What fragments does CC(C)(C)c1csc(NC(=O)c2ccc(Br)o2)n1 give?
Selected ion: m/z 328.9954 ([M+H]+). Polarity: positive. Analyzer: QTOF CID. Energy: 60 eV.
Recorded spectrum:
MZ, RA, label
172.924, 100, C5H2BrO2+
162.026, 9, 
116.934, 61, C3H2Br+
94.006, 7, C5H2O2+
66.011, 15, C4H2O+
